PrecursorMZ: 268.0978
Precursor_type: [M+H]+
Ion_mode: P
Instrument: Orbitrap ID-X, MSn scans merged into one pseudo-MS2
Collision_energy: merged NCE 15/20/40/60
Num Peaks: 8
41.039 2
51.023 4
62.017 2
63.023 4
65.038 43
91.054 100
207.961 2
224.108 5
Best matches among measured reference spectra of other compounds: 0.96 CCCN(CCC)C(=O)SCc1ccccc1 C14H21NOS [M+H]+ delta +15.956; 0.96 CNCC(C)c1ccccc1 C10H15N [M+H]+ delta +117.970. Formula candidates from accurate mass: C13H14FNO4 (-0.6 ppm), C7H15FN5O3P (+3.3 ppm), C10H15F2NO5 (-4.9 ppm); 11 CHNOPSFCl formulas within 5 ppm. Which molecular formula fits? C13H14FNO4. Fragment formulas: 224.108 C12H15FNO2+, 91.054 C7H7+, 51.023 C4H3+. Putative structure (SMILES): O=C(O)C1CC(F)CN1C(=O)OCc1ccccc1.
